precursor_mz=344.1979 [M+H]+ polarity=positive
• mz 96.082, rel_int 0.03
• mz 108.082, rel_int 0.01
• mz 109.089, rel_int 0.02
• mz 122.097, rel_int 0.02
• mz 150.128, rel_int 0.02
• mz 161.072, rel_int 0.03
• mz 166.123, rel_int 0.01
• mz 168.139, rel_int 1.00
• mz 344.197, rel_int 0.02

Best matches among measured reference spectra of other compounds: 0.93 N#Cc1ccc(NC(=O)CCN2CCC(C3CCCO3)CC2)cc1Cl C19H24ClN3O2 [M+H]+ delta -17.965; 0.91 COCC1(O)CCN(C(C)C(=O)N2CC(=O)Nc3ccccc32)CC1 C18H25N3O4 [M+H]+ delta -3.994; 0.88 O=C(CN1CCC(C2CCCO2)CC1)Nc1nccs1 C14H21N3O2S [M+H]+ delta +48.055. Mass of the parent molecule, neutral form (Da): 343.1896. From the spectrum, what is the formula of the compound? C19H25N3O3. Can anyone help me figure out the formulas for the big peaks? 168.139 C10H18NO+; 161.072 C9H9N2O+. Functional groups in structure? amide, lactam, tertiary amine, benzene ring, piperidine. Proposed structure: O=C1CN(C(=O)CN2CCC(C3CCCO3)CC2)c2ccccc2N1. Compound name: 4-{2-[4-(oxolan-2-yl)piperidin-1-yl]acetyl}-1,2,3,4-tetrahydroquinoxalin-2-one. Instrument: Bruker timsTOF Pro 2. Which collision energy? 40 eV. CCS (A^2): 186.1.
